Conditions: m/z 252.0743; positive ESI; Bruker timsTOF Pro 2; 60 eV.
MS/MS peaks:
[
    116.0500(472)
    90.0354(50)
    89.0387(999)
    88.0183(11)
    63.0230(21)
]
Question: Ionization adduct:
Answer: [M+H]+
Question: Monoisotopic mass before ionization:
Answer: 251.0670
Question: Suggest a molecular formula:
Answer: C12H8F3N3
Question: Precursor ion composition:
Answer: C12H9F3N3+
Question: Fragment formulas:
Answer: 116.0500 C8H6N+, 89.0387 C7H5+
Question: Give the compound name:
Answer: 4-{[3-(trifluoromethyl)-1H-pyrazol-1-yl]methyl}benzonitrile
Question: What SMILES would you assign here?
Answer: N#Cc1ccc(Cn2ccc(C(F)(F)F)n2)cc1
